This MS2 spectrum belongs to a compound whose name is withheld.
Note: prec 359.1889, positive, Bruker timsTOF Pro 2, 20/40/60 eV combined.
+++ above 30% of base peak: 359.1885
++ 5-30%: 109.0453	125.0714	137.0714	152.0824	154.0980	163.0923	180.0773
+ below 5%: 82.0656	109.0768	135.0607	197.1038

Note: [M+H]+ assumed; M = 359.1889 - 1.0073 = 358.1816 Da.
Accurate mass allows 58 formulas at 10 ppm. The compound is C19H23FN4O2 (+3.1 ppm, 10 rings plus double bonds).
Breaking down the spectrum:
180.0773 C8H10N3O2+, loss of C11H14FN
163.0923 C11H12F+, loss of C8H12N4O2
154.0980 C7H12N3O+, loss of C12H12FNO
152.0824 C7H10N3O+, loss of C12H14FNO
137.0714 C7H9N2O+, loss of C12H15FN2O
125.0714 C6H9N2O+, loss of C13H15FN2O
109.0453 C7H6F+, loss of C12H18N4O2; fluorobenzyl
Assigned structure Cn1nc(O)c2c1CN(C(=O)NCC1(Cc3ccc(F)cc3)CC1)CC2; molecular formula C19H23FN4O2.
